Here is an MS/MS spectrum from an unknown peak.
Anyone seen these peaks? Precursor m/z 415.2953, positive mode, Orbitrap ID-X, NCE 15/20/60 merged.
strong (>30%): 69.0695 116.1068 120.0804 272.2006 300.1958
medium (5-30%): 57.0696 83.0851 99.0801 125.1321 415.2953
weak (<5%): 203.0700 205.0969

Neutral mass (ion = [M+H]+): 415.2953 - 1.0073 = 414.2880 Da.
18 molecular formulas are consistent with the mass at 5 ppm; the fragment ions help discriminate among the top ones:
C25H38N2O3 -0.5 ppm, 100%
C20H39ClN6O +1.5 ppm, 87%
C18H38N8OS -2.2 ppm, 88%
C18H35FN8O2 +3.2 ppm, 86%
C22H39FN2O4 -3.3 ppm, 86%
Highest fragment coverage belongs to C25H38N2O3, which deviates by -0.5 ppm and has RDBE 8.
Explaining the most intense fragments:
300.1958 C19H26NO2+, loss of C6H13NO
272.2006 C18H26NO+, loss of C7H13NO2
120.0804 C8H10N+, loss of C17H29NO3; phenylalanine immonium
116.1068 C6H14NO+, loss of C19H25NO2
69.0695 C5H9+, loss of C20H30N2O3
Here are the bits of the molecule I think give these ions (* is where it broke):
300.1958 *C(=O)C(Cc1ccccc1)NC(=O)C1CCC(C(C)C)CC1
272.2006 *C(Cc1ccccc1)NC(=O)C1CCC(C(C)C)CC1
120.0804 *NC(*)Cc1ccccc1
116.1068 *NCC1CCOCC1
Here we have trans-N-[(2R)-1-(oxan-4-ylmethylamino)-1-oxo-3-phenylpropan-2-yl]-4-propan-2-ylcyclohexane-1-carboxamide, C25H38N2O3, whose SMILES is CC(C)C1CCC(C(=O)NC(Cc2ccccc2)C(=O)NCC2CCOCC2)CC1.
